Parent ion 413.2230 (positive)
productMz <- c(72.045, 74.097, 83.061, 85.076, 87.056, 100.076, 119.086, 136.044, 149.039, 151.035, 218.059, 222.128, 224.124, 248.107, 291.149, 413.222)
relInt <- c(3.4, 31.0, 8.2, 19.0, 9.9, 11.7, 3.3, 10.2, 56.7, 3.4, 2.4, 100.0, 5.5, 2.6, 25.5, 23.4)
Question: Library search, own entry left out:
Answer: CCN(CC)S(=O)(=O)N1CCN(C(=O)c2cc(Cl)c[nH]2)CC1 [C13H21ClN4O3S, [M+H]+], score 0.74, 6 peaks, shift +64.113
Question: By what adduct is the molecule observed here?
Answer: [M+H]+
Question: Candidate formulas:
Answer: C19H32N4O4S (+3.1 ppm), C18H36O8S (+6.4 ppm), C12H29FN10O3S (+6.9 ppm); 84 CHNOPSFCl formulas within 10 ppm
Question: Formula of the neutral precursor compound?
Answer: C19H32N4O4S
Question: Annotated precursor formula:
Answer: C19H33N4O4S+
Question: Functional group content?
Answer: sulfonamide, urea, benzene ring, piperazine
Question: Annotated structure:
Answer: CCN(CC)S(=O)(=O)N1CCN(C(=O)NCCOc2ccc(C)cc2C)CC1
Question: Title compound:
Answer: 4-(diethylsulfamoyl)-N-[2-(2,4-dimethylphenoxy)ethyl]piperazine-1-carboxamide
Question: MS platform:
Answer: Bruker timsTOF Pro 2
Question: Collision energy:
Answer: stepped 20/40/60 eV
Question: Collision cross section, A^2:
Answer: 197.8
